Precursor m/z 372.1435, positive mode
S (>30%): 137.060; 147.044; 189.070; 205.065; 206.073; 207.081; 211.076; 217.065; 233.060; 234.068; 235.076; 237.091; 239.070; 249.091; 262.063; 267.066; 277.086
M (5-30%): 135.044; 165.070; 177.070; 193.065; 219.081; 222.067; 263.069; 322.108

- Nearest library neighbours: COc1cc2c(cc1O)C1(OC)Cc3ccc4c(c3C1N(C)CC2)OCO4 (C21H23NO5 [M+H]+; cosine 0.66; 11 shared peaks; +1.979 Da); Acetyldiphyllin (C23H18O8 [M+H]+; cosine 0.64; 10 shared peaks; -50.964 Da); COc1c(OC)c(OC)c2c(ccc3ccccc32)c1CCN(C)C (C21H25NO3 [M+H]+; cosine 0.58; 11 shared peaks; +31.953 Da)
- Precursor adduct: [M+H]+
- Which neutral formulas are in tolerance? C8H21F4N7O3S (-0.1 ppm), C14H22N5O5P (+1.0 ppm), C20H21NO6 (-1.8 ppm); 44 CHNOPSFCl formulas within 5 ppm
- MolecularFormula: C20H21NO6
- Metabolite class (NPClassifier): Alkaloids > Tyrosine alkaloids > Isoquinoline alkaloids
- Annotation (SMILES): COc1cc2c(cc1O)C1(Cc3ccc4c(c3C1O)OCO4)[N+](C)([O-])CC2
- Which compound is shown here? Fumaritine N-oxide
- Which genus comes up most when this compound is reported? Fumaria
- MS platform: Orbitrap ID-X
- CE: NCE 60
